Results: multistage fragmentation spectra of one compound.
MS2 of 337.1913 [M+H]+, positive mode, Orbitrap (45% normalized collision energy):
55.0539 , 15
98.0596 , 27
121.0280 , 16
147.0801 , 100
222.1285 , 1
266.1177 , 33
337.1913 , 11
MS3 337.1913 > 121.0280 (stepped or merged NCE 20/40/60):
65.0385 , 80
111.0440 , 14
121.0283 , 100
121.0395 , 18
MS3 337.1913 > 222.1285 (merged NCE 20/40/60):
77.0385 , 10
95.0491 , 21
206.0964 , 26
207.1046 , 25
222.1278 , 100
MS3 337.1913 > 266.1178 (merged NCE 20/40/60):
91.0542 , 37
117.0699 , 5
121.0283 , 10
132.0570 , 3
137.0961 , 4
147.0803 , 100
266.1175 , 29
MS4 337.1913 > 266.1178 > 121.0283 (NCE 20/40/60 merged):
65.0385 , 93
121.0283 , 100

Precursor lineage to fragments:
C21H25N2O2+ -(C5H9NO2)-> C16H16N+
C21H25N2O2+ -(C4H9N)-> C17H16NO2+
What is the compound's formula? C21H24N2O2. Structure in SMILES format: CC(C)c1ccc(C(=O)Nc2ccc(C(=O)N3CCCC3)cc2)cc1. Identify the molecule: 4-isopropyl-N-[4-(1-pyrrolidinylcarbonyl)phenyl]benzamide.
